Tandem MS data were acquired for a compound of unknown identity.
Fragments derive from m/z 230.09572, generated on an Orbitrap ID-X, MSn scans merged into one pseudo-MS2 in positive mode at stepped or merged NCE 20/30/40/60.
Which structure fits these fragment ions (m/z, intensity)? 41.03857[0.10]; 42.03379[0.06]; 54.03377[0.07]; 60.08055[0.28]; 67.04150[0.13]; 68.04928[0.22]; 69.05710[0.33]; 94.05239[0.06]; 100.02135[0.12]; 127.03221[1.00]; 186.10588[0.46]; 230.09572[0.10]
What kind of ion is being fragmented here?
[M]+
Give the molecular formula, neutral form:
C9H16N3O2S+
Elucidated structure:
C[N+](C)(C)C(Cc1c[nH]c(=S)[nH]1)C(=O)O
Annotated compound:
trimethyl-[(2S)-1-oxidanyl-1-oxidanylidene-3-(2-sulfanylidene-1,3-dihydroimidazol-4-yl)propan-2-yl]azanium
